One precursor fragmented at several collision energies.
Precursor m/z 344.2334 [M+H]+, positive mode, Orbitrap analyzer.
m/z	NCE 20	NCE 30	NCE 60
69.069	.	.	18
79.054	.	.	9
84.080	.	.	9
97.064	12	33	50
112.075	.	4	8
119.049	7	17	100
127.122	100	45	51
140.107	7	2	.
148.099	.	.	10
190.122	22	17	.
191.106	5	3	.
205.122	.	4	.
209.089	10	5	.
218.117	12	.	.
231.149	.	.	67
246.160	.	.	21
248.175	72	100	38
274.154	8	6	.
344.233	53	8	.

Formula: C20H29N3O2
Smiles: CC1(C)CC1C(=O)N1CCC(c2nccc(C3CCOCC3)n2)CC1
